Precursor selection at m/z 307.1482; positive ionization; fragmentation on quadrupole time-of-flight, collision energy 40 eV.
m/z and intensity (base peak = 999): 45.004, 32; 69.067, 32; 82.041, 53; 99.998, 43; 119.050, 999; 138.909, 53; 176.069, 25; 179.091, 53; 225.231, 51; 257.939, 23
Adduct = [M+H]+
Formula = C16H22N2O2S
Name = N-tert-butyl-3-(4-methylbenzoyl)-1,3-thiazolidine-4-carboxamide
Smiles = Cc1ccc(C(=O)N2CSCC2C(=O)NC(C)(C)C)cc1
